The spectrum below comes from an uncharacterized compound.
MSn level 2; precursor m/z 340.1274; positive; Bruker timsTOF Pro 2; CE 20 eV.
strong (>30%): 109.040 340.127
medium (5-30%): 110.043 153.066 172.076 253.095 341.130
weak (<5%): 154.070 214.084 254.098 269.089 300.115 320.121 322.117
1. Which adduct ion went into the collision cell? [M+H]+
2. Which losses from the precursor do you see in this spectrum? FH (hydrogen fluoride) to 320.121
3. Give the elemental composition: C16H16F3N3O2
4. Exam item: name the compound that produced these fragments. 4-(1-methyl-1H-pyrazole-4-carbonyl)-2-[2-(trifluoromethyl)phenyl]morpholine
5. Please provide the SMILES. Cn1cc(C(=O)N2CCOC(c3ccccc3C(F)(F)F)C2)cn1
